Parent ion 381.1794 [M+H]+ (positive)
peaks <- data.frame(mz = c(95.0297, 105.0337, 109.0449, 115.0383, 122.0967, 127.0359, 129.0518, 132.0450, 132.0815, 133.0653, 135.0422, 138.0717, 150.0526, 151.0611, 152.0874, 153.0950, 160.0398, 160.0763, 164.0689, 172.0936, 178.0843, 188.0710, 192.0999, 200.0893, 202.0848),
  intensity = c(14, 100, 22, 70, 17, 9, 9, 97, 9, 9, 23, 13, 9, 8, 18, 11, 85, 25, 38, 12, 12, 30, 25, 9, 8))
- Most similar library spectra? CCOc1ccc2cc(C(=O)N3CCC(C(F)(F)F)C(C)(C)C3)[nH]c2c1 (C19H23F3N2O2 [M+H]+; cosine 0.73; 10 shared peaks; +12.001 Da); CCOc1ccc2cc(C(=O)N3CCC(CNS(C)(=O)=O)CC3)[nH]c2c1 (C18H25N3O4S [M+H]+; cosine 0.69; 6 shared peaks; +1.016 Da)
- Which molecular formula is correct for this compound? C20H23F3N2O2
- Annotated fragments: 192.0999 C9H13F3N+, 188.0710 C11H10NO2+, 164.0689 C7H9F3N+, 160.0398 C9H6NO2+, 152.0874 C9H11FN+, 135.0422 C6H6F3+, 109.0449 C7H6F+, 105.0337 C7H5O+
- Proposed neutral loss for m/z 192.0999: C11H11NO2
- Unsaturation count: 9
- Any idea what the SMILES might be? CCOc1ccc2cc(C(=O)N3CCC(C(F)(F)F)C4(CCC4)C3)[nH]c2c1
- Which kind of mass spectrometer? Bruker timsTOF Pro 2
- CE: 60 eV
- CCS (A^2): 190.1
